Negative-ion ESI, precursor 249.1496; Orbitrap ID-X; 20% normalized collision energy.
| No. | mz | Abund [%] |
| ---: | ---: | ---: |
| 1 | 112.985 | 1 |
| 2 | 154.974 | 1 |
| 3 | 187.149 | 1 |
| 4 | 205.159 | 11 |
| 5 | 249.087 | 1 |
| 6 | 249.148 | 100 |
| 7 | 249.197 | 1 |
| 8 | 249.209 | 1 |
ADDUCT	[M-H]-
FORMULA	C15H22O3
FRAGMENTS	205.159 C14H21O-
CLASS	Lipids and lipid-like molecules > Prenol lipids > Sesquiterpenoids
SMILES	CC1CCC2C(C(=O)O)=CC3(O)CC(C)(C)CC123
